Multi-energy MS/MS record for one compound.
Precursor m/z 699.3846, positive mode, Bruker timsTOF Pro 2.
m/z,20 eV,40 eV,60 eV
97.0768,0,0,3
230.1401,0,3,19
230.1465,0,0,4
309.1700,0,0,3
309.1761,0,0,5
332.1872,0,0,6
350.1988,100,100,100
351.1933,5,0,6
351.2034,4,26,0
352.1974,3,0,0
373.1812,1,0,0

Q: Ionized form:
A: [2M+H]+
Q: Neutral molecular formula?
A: C20H23N5O
Q: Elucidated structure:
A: n1(-c2ccc(N3CC(C)OC(c4ccccc4)C3)nn2)nc(C)cc1C
